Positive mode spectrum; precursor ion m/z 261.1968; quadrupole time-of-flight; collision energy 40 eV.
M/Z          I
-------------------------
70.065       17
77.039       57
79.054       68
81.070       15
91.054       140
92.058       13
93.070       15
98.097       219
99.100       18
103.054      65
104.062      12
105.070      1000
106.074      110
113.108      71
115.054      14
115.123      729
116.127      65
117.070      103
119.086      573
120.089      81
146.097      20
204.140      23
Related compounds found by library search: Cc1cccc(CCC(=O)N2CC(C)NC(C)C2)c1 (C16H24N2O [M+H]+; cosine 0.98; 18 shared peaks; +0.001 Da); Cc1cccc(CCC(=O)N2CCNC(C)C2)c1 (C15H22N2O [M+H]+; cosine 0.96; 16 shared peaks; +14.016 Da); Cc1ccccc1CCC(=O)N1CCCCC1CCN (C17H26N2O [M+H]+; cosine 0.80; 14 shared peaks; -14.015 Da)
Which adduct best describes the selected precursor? [M+H]+
Neutral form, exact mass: 260.1889
Possible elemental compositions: C13H25FN2O2 (-1.9 ppm), C16H24N2O (+2.5 ppm), C14H29O2P (-3.8 ppm); 5 CHNOPSFCl formulas within 10 ppm
Based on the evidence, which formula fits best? C16H24N2O
Looking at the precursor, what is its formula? C16H25N2O+
Formula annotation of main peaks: 119.086 C9H11+; 117.070 C9H9+; 115.123 C6H15N2+; 113.108 C6H13N2+; 105.070 C8H9+; 98.097 C6H12N+; 91.054 C7H7+; 79.054 C6H7+
Which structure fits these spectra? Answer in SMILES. Cc1ccccc1CCC(=O)N1CC(C)NC(C)C1
